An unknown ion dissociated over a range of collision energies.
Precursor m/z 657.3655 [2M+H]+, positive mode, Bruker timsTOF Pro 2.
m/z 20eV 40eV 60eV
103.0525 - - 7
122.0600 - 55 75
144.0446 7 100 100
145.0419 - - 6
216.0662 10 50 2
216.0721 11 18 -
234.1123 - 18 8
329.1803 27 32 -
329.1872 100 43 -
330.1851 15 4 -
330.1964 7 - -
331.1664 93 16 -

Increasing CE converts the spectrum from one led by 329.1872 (C19H25N2O3+) to one led by 144.0446 (C9H6NO+).
Fragments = 329.1872 C19H25N2O3+; 234.1123 C13H16NO3+; 216.0662 C12H10NO3+; 144.0446 C9H6NO+; 122.0600 C7H8NO+
Formula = C19H24N2O3
Smiles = O=C(c1ccc(C)n1C)N1CCc2cc(OC)c(OC)cc2CC1
